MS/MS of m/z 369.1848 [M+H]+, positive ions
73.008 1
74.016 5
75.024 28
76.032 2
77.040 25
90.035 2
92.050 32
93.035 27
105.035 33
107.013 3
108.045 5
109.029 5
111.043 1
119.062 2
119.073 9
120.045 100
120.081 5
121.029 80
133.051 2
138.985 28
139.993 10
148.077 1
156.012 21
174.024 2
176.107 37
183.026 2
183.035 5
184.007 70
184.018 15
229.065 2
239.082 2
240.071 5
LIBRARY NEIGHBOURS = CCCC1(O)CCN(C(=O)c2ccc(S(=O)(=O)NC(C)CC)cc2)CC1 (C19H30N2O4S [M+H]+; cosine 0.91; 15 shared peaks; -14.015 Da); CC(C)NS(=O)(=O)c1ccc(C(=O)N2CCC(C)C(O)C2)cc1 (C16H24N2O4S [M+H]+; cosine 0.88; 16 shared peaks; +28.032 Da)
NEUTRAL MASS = 368.1770
CANDIDATE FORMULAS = C18H28N2O4S (+1.5 ppm), C15H29FN2O5S (-1.6 ppm), C18H28F4OS (-5.9 ppm), C23H28O2S (-9.4 ppm); 65 CHNOPSFCl formulas within 10 ppm
FORMULA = C18H28N2O4S
SMILES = O=S(=O)(NC(C)CC)c1ccc(C(=O)N(CC)CC2CCCO2)cc1
NAME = 4-[(butan-2-yl)sulfamoyl]-N-ethyl-N-[(oxolan-2-yl)methyl]benzamide
INSTRUMENT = Bruker timsTOF Pro 2
COLLISION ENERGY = 60 eV
CCS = 262.5
